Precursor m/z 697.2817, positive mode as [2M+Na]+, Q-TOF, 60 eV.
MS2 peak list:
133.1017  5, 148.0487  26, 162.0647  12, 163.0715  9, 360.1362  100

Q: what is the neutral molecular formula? C16H23N3O3S. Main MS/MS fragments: 162.0647 C6H9N3NaO+, 148.0487 C5H7N3NaO+, 133.1017 C10H13+. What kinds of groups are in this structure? sulfonamide; benzene ring. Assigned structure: c1(C)c(C)cc(C)c(C)c1S(=O)(=O)N(C)Cc1nc(CC)no1.
